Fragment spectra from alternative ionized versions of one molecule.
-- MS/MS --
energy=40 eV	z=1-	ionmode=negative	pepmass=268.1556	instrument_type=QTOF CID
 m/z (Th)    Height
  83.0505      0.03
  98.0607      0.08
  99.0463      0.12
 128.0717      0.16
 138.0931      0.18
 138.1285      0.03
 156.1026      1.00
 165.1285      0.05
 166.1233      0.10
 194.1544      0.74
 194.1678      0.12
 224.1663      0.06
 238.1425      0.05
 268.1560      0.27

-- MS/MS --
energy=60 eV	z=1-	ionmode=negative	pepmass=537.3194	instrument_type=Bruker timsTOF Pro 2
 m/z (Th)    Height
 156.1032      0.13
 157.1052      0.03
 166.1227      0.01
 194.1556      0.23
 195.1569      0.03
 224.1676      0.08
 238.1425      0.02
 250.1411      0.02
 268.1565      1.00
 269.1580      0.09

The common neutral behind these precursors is 269.1629 from 268.1556 as [M-H]-, 269.1633 from 537.3194 as [2M-H]-.
Question: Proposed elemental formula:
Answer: C14H23NO4
Question: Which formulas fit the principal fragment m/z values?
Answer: from the [M-H]- precursor, 194.1544 C12H20NO-; 156.1026 C8H14NO2-; 138.0931 C8H12NO-; 128.0717 C6H10NO2-; 99.0463 C5H7O2-
Question: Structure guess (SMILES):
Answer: C1OCCCC1C(=O)N1CCCC(CCC(=O)O)C1
